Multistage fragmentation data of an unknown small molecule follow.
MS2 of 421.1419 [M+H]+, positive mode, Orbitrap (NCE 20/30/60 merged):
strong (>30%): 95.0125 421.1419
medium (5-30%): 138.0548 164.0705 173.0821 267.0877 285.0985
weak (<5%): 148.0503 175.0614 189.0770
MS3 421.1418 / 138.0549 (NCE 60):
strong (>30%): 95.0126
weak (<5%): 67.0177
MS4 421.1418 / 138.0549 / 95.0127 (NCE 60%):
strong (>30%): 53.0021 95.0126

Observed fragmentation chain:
C21H18FN6O3+, minus C14H10FN5O gives C7H8NO2+, minus C2H5N gives C5H3O2+
formula	C21H17FN6O3
smiles	O=C(c1ccco1)N1CCN(c2ncncc2-c2nc(-c3ccccc3F)no2)CC1
